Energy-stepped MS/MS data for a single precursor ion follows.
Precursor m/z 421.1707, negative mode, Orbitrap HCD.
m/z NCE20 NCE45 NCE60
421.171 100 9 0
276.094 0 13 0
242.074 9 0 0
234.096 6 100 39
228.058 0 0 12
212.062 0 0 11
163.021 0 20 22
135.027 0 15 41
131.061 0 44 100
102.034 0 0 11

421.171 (C23H25N4O2S-) rules the low-energy spectrum, and 131.061 (C8H7N2-) rules the high-energy one.
Adduct: [M-H]-
Formula: C23H26N4O2S
Smiles: Cn1c(CNC(=O)C2CCc3sc(C(=O)N4CCCC4)cc3C2)nc2ccccc21
